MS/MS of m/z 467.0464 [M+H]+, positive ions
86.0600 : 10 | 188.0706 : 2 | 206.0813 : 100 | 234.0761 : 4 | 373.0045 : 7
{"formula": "C19H19IN2O4", "fragments": "373.0045 C13H14IN2O3+, 234.0761 C12H12NO4+, 206.0813 C11H12NO3+, 86.0600 C4H8NO+", "smiles": "Cc1cc(I)ccc1NC(=O)C1CC(O)CN1C(=O)Oc1ccccc1", "instrument": "Orbitrap ID-X", "collision_energy": "NCE 20"}
